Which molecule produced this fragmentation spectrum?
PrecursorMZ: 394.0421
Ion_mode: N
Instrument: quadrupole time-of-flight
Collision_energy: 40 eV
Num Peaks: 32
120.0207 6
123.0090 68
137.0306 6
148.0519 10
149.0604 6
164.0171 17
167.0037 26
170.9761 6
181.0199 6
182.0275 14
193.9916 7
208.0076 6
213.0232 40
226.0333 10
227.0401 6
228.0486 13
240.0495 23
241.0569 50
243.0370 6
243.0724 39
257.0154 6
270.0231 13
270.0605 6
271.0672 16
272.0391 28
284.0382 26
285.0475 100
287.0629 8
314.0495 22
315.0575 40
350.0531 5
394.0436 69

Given [M-H]-, one obtains M = 394.0421 + 1.0073 = 395.0494 Da.
My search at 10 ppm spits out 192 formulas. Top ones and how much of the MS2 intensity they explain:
C19H14N3O3PS +0.1 ppm, 100%
C20H14ClN3O2S -0.4 ppm, 100%
C17H17NO6S2 -0.9 ppm, 100%
Parsimony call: C17H17NO6S2 (-0.9 ppm, RDBE 10) beats C19H14N3O3PS, which covers the fragments equally but needs more heteroatom kinds.
Explaining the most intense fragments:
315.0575 C16H13NO4S-, loss of CH3O2S
314.0495 C16H12NO4S-, loss of CH4O2S
284.0382 C15H10NO3S-, loss of C2H6O3S
272.0391 C14H10NO3S-, loss of C3H6O3S
270.0231 C14H8NO3S-, loss of C3H8O3S
213.0232 C9H9O4S-, loss of C8H7NO2S
182.0275 C8H8NO2S-, loss of C9H8O4S
164.0171 C8H6NOS-, loss of C9H10O5S
148.0519 C9H8O2-, loss of C8H8NO4S2
The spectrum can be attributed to 4-(3,4-dihydro-2H-1,5-benzodioxepine-7-sulfonamido)-3-(methylsulfanyl)benzoic acid, C17H17NO6S2, CSc1cc(C(=O)O)ccc1NS(=O)(=O)c1ccc2c(c1)OCCCO2.
